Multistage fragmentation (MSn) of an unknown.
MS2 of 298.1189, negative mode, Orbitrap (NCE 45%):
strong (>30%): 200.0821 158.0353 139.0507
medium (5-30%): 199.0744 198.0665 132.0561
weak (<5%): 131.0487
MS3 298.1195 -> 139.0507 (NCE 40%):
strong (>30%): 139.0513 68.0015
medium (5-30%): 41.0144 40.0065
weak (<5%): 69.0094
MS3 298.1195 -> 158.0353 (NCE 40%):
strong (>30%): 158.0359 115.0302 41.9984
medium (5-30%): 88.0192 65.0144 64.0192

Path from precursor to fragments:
C16H16N3O3- -(C10H9NO)-> C6H7N2O2-
C16H16N3O3- -(C8H12O2)-> C8H4N3O-
adduct	[M-H]-
formula	C16H17N3O3
smiles	O=C(Nc1cccc(-c2noc(C3CCCO3)n2)c1)C1CC1
